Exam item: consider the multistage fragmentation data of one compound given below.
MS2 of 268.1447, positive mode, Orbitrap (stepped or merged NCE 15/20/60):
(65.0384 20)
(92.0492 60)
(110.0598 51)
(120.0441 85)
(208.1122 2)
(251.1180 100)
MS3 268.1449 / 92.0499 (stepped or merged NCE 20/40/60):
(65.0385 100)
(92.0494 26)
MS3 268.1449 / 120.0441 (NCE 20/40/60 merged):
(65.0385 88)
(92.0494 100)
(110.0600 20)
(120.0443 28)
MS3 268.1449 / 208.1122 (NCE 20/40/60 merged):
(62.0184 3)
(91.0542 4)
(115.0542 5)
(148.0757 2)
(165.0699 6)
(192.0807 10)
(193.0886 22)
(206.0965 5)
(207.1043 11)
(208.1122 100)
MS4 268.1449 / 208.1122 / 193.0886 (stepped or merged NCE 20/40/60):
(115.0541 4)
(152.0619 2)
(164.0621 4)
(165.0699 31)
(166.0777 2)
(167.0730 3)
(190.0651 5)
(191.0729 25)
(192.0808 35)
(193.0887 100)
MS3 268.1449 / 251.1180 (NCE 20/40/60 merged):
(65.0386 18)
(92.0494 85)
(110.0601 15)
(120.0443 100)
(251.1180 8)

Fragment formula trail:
C16H18N3O+, minus C10H12N2O gives C6H6N+
C16H18N3O+, minus C9H12N2 gives C7H6NO+
C16H18N3O+, minus CH4N2O gives C15H14N+, minus CH3 gives C14H11N+
C16H18N3O+, minus H3N gives C16H15N2O+
{"adduct": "[M+H]+", "formula": "C16H17N3O", "smiles": "Cc1cncc(C(=O)NC2Cc3ccccc3C2N)c1"}
